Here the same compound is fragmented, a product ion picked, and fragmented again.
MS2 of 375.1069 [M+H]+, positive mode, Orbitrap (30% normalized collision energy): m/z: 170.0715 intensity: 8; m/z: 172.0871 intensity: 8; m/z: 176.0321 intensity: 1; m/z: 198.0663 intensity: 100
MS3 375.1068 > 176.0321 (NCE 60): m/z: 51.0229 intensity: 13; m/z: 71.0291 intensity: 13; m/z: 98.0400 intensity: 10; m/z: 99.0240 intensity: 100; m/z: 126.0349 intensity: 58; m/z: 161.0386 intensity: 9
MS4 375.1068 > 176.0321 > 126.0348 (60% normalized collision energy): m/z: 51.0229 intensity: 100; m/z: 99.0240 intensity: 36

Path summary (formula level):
C18H14F3N4O2+ -(C11H9N3O)-> C7H5F3NO+ -(CF2)-> C6H5FNO+
FORMULA: C18H13F3N4O2
SMILES: O=C(Nc1ccc(OC(F)F)cc1F)c1cccc(Nc2ncccn2)c1
